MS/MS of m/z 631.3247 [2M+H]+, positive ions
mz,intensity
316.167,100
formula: C17H21N3O3
instrument: Bruker timsTOF Pro 2
collision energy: 20 eV
ccs: 233.5
